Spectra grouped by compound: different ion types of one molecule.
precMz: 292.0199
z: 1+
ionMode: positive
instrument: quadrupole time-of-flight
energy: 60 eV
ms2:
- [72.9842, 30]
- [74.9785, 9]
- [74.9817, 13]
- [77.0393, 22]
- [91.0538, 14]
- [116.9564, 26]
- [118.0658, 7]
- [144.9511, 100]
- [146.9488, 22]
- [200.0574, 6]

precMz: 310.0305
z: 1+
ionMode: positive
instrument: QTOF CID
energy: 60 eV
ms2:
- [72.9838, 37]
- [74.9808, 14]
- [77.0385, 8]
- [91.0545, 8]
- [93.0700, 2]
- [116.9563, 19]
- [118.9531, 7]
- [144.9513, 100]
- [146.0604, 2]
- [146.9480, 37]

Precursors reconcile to 309.0232 from 292.0199 as [M+H-H2O]+; 309.0232 from 310.0305 as [M+H]+.
FORMULA: C14H12ClNO3S
FRAGMENTS: from the [M+H-H2O]+ precursor, 144.9511 C5H2ClOS+, 118.0658 C8H8N+, 116.9564 C4H2ClS+, 91.0538 C7H7+, 77.0393 C6H5+
SMILES: Cc1cc(NC(=O)c2ccc(Cl)s2)cc(C(=O)O)c1C
NAME: 5-(5-chlorothiophene-2-amido)-2,3-dimethylbenzoic acid
